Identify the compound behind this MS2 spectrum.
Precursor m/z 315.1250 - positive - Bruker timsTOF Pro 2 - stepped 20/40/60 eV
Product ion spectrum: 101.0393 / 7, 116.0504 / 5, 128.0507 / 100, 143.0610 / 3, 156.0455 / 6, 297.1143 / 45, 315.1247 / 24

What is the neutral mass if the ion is [M+H]+? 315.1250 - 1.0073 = 314.1177 Da.
Within 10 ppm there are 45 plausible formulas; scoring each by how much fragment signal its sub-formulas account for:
C16H15FN4O2 -0.6 ppm, 100%
C17H19N2O2P -2.2 ppm, 100%
C18H19ClN2O -2.8 ppm, 100%
C19H14N4O +3.1 ppm, 100%
Parsimony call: C19H14N4O (+3.1 ppm, RDBE 15) beats C16H15FN4O2, which covers the fragments equally but needs more heteroatom kinds.
Assign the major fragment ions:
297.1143 C19H13N4+, loss of water (H2O)
156.0455 C10H6NO+, loss of C9H9N3
143.0610 C9H7N2+, loss of C10H8N2O
128.0507 C9H6N+, loss of C10H9N3O
Substructures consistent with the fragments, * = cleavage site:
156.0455 *C(=O)c1ccc2ccccc2n1
143.0610 *c1cccc(-c2ccn[nH]2)c1
128.0507 *c1ccc2ccccc2n1
Answer: C19H14N4O, O=C(Nc1cccc(-c2ccn[nH]2)c1)c1ccc2ccccc2n1
